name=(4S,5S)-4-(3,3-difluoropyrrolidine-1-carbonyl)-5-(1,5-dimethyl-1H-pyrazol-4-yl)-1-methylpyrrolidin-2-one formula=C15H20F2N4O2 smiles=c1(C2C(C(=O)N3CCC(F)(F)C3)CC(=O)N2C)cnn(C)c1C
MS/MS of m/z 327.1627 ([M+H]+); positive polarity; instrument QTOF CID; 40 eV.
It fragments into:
mass_to_charge = [97.0763,114.0353,133.0766,134.0417,135.0923,138.1033,149.0715,161.0715,163.0866,192.1137,220.1092,327.1639]
h = [18,15,29,100,40,28,16,62,10,58,14,11]
assignment = ["C5H9N2+","C5H5FNO+","C8H9N2+","C5H6F2NO+","","","C8H9N2O+","C9H9N2O+","C9H11N2O+","C10H14N3O+","C11H14N3O2+","C15H21F2N4O2+"]
Collision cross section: 179.8
